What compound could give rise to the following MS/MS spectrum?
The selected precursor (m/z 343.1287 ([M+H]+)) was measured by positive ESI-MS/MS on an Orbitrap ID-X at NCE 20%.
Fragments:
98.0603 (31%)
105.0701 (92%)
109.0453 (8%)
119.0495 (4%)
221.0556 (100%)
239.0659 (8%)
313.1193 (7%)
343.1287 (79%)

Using [M+H]+, the arithmetic 343.1287 - 1.0073 gives 342.1214 Da for M.
Within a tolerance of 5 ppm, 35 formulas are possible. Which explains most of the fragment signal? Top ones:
C16H20F2N2O2S +0.2 ppm, 100%
C19H19FN2OS +3.5 ppm, 100%
C11H15FN8O4 +4.1 ppm, 100%
C9H17F3N8OS +4.7 ppm, 100%
C19H19FN2OS and C11H15FN8O4 tie on the fragments. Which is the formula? C19H19FN2OS (+3.5 ppm, RDBE 11).
MS2 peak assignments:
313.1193 C18H18FN2S+, loss of formaldehyde (CH2O)
239.0659 C11H12FN2OS+, loss of C8H8
221.0556 C11H10FN2S+, loss of C8H10O
109.0453 C7H6F+, loss of C12H14N2OS; fluorobenzyl
105.0701 C8H9+, loss of C11H11FN2OS
Bond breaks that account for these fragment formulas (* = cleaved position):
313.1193 *c1cnc(SCc2ccccc2F)n1Cc1ccc(C)cc1
239.0659 *n1c(CO)cnc1SCc1ccccc1F
109.0453 *Cc1ccccc1F
105.0701 *Cc1ccc(C)cc1
Taken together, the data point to Cc1ccc(Cn2c(CO)cnc2SCc2ccccc2F)cc1 (C19H19FN2OS).
